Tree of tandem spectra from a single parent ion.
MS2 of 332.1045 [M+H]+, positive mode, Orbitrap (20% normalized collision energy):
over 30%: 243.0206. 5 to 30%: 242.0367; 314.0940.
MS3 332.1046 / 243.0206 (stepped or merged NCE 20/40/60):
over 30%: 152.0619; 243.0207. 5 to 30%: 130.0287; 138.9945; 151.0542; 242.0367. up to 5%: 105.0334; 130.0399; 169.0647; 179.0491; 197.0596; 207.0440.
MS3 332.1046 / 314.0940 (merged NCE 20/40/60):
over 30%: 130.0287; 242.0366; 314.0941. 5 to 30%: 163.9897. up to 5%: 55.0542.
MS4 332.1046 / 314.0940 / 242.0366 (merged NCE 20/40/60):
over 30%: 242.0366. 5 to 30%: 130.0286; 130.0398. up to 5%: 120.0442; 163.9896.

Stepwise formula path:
C18H19ClNO3+, minus C4H11NO gives C14H8ClO2+
C18H19ClNO3+, minus H2O gives C18H17ClNO2+, minus C4H8O gives C14H9ClNO+
1. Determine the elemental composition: C18H18ClNO3
2. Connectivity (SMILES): C(C)C(CO)NC(=O)c1ccccc1C(=O)c1ccc(Cl)cc1
